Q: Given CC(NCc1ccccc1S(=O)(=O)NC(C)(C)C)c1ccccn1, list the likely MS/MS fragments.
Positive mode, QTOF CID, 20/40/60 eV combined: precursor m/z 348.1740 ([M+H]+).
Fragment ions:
78.034 = 11 "C5H4N+"; 80.050 = 3 "C5H6N+"; 106.066 = 100 "C7H8N+"; 109.011 = 7 "C6H5S+"; 125.006 = 3 "C6H5OS+"
134.006 = 16; 152.017 = 4 "C7H6NOS+"; 153.001 = 2 "C7H5O2S+"; 170.027 = 15 "C7H8NO2S+"; 196.043 = 4 "C9H10NO2S+"
275.085 = 13 "C14H15N2O2S+"; 292.112 = 36 "C14H18N3O2S+"; 348.175 = 59 "C18H26N3O2S+"
